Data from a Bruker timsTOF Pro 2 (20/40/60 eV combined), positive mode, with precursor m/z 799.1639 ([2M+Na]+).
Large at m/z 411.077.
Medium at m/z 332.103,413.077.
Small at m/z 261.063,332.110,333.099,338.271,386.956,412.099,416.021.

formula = C14H20N4O5S2
rdbe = 7
smiles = CCS(=O)(=O)c1ccc2oc(CN3CCN(S(N)(=O)=O)CC3)nc2c1
name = 4-{[5-(ethanesulfonyl)-1,3-benzoxazol-2-yl]methyl}piperazine-1-sulfonamide
